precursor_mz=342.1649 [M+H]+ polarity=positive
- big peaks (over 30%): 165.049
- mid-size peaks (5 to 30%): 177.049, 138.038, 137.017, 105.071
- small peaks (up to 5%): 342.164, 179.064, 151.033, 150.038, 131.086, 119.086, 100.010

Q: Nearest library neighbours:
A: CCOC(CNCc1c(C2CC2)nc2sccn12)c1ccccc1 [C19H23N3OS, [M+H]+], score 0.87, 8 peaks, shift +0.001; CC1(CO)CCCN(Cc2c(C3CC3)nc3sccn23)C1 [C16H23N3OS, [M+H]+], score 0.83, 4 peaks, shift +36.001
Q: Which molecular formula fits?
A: C19H23N3OS
Q: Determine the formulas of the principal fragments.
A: 179.064 C9H11N2S+, 177.049 C9H9N2S+, 165.049 C8H9N2S+, 137.017 C6H5N2S+, 105.071 C8H9+
Q: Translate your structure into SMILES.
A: Cc1ccc(CC(CO)NCc2c(C3CC3)nc3sccn23)cc1
Q: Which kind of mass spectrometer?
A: Bruker timsTOF Pro 2
Q: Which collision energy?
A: 40 eV
